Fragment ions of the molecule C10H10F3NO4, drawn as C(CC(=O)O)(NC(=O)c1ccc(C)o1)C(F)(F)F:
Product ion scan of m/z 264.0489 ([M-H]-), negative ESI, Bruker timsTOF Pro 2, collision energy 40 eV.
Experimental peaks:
peak_mz = 68.995 81.035 92.026 95.011 106.030 108.021 116.050 123.044 124.040 132.045 133.031 148.042 152.053 160.040 180.046 200.054
relative abundance = 6 92 6 16 100 6 5 7 63 31 5 6 5 45 16 5
label = [CF3-] [C5H5O-] [C6H4O-] [C3H2F3-] [C6H4NO-] [C6H4O2-] [C8H6N-] [C7H7O2-] [C6H6NO2-] [C8H6NO-] - [C5H7FNO3-] - [C9H6NO2-] [C9H7FNO2-] -
